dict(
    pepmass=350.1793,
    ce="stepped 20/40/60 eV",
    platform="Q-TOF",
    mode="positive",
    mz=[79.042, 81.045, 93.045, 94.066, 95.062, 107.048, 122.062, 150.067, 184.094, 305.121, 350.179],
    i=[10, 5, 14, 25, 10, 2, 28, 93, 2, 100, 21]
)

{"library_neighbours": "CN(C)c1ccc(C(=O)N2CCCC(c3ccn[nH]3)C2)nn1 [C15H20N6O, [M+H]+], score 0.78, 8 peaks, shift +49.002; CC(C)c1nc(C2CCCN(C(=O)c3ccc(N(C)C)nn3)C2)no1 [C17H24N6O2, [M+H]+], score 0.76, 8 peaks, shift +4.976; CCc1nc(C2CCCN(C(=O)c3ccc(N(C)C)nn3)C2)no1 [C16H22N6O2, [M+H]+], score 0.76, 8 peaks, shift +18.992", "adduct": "[M+H]+", "formula": "C17H21F2N5O", "fragments": "305.121 C15H15F2N4O+; 150.067 C7H8N3O+; 93.045 C5H5N2+", "groups": "amide, tertiary amine, benzene ring, aryl fluoride", "smiles": "C(=O)(NCC(c1c(F)cccc1F)N(C)C)c1ccc(N(C)C)nn1"}
